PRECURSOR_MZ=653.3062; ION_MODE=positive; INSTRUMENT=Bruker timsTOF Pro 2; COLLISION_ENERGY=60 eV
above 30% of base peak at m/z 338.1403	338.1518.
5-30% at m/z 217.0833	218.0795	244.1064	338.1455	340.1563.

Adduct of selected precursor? [2M+Na]+
Which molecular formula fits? C17H21N3O3
Interpreted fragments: 244.1064 C11H15N3NaO2+; 218.0795 C10H13NNaO3+
What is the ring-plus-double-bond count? 9
Assigned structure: CCn1ccnc1C1OCCC1NC(=O)COc1ccccc1
